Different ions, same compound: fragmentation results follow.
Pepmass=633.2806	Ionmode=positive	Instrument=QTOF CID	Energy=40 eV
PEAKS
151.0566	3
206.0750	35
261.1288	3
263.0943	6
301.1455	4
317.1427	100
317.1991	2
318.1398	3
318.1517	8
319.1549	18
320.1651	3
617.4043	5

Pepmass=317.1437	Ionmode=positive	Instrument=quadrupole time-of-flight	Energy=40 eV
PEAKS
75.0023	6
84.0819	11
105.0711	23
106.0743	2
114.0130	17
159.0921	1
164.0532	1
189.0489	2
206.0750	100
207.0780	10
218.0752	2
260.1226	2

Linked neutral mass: 316.1367 from 633.2806 as [2M+H]+; 316.1364 from 317.1437 as [M+H]+
1. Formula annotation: C16H20N4OS
2. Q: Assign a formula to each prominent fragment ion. from the [2M+H]+ precursor, 317.1427 C16H21N4OS+, 206.0750 C10H12N3S+
3. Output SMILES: Cc1ccc(Cc2nnc(NC(=O)CNCC3CC3)s2)cc1
4. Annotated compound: 2-[(cyclopropylmethyl)amino]-N-{5-[(4-methylphenyl)methyl]-1,3,4-thiadiazol-2-yl}acetamide
